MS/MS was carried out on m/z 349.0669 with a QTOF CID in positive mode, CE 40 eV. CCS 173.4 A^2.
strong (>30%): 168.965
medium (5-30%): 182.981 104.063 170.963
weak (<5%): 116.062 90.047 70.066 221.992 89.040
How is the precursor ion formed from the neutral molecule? [M+H]+. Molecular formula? C15H17BrN4O. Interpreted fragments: 168.965 C7H6Br+, 90.047 C7H6+. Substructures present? amide; benzene ring; aryl bromide. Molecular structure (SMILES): c1ncn(C(C)C(=O)N(Cc2cccc(Br)c2)C2CC2)n1.
